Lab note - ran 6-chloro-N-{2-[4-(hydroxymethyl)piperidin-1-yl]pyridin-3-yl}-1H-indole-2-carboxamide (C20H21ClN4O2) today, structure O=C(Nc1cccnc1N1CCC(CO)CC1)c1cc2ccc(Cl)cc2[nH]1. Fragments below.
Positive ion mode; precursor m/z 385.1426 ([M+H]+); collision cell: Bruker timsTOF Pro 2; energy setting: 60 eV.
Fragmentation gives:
mz = np.array([93.0450, 95.0606, 110.0717, 120.0563, 122.0717, 134.0717, 136.0874, 145.0762, 160.0870, 162.1027, 178.0060, 190.1343, 206.1290, 208.1442])
rel_int = np.array([0.66, 0.15, 0.15, 0.28, 1.00, 0.13, 0.50, 0.11, 0.10, 0.11, 0.11, 0.10, 0.10, 0.11])
label = ["C5H5N2+", "C5H7N2+", "", "C6H6N3+", "C6H8N3+", "C7H8N3+", "C7H10N3+", "C9H9N2+", "C9H10N3+", "C9H12N3+", "C9H5ClNO+", "C11H16N3+", "C11H16N3O+", "C11H18N3O+"]
CCS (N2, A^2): 195.1
